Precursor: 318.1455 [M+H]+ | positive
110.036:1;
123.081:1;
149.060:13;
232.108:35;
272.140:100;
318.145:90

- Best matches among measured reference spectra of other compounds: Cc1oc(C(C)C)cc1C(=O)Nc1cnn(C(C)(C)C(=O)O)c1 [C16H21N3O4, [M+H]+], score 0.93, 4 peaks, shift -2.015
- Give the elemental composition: C16H19N3O4
- What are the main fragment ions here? 272.140 C15H18N3O2+, 232.108 C12H14N3O2+, 149.060 C9H9O2+
- What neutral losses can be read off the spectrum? CH2O2 (formic acid (or H2O + CO)) to 272.140
- Structure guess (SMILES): COc1cc(C(=O)Nc2cnn(C(C)(C)C(=O)O)c2)ccc1C
- Instrument: Bruker timsTOF Pro 2
- Energy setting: 20 eV
- CCS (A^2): 184.5
